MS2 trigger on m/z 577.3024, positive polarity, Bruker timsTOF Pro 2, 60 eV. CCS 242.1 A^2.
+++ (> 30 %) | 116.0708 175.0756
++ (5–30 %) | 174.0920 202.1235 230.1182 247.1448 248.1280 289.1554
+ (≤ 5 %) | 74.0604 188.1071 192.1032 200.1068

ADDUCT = [2M+H]+
FORMULA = C16H20N2O3
RDBE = 8
SMILES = CC(=O)N1CC(NC(=O)c2ccc3c(c2)CC(C)(C)O3)C1
